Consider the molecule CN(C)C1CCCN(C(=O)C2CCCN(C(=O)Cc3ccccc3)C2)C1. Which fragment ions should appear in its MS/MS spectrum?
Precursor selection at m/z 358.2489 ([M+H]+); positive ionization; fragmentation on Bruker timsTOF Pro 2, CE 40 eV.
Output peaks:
- mz 84.0809 | intensity 94 | assignment C5H10N+
- mz 91.0543 | intensity 7 | assignment C7H7+
- mz 112.0759 | intensity 100 | assignment C6H10NO+
- mz 152.1075 | intensity 5 | assignment C9H14NO+
- mz 195.1495 | intensity 10 | assignment C11H19N2O+
- mz 196.1340 | intensity 4
- mz 202.1231 | intensity 31 | assignment C13H16NO+
- mz 230.1178 | intensity 47 | assignment C14H16NO2+
- mz 240.2069 | intensity 5 | assignment C13H26N3O+
- mz 313.1918 | intensity 9 | assignment C19H25N2O2+
- mz 358.2500 | intensity 13 | assignment C21H32N3O2+
CCS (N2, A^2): 178.4
